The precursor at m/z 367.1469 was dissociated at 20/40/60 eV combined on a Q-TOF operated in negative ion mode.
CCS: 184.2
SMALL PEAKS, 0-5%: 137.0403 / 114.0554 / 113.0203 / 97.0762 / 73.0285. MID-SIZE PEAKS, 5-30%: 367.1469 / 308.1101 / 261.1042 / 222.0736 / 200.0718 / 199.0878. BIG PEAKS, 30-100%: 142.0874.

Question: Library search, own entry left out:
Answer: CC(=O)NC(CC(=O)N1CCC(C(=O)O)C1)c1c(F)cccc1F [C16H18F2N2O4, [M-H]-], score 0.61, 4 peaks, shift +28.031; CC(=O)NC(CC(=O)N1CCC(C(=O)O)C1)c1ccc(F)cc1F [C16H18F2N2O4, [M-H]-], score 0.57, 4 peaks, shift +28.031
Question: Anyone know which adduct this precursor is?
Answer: [M-H]-
Question: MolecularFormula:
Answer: C18H22F2N2O4
Question: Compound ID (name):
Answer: 3-[N-cyclopropyl-3-(2,6-difluorophenyl)-3-acetamidopropanamido]-2-methylpropanoic acid
Question: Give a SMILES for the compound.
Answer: CC(=O)NC(CC(=O)N(CC(C)C(=O)O)C1CC1)c1c(F)cccc1F
